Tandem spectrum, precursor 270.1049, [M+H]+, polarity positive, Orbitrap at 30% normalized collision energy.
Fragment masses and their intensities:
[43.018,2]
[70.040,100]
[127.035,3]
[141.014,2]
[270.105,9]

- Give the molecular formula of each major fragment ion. 70.040 C2H4N3+
- Ion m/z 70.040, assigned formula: C2H4N3+
- If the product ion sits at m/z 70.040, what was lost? C10H10F2O2
- Deduce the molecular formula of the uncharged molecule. C12H13F2N3O2
- Calc. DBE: 7
- What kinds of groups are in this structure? alcohol; benzene ring; aryl fluoride
- Which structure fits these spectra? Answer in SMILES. CC(O)C(O)(Cn1cncn1)c1ccc(F)cc1F
